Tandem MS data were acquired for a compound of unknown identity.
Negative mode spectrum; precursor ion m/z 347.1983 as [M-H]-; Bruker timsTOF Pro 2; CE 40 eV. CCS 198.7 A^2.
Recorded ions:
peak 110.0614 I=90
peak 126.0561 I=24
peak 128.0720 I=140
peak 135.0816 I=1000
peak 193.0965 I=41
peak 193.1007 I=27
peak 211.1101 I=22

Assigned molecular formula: C19H28N2O4
Identify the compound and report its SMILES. Cc1cc(C)c(C)c(OCCC(=O)NCC2(C(N)=O)CCOCC2)c1
Name: 4-{[3-(2,3,5-trimethylphenoxy)propanamido]methyl}oxane-4-carboxamide
